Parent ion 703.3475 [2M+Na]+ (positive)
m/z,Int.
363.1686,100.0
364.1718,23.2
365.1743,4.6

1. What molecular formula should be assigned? C20H24N2O3
2. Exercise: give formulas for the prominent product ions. 363.1686 C20H24N2NaO3+
3. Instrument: Bruker timsTOF Pro 2
4. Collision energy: 20/40/60 eV combined
5. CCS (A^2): 278.3
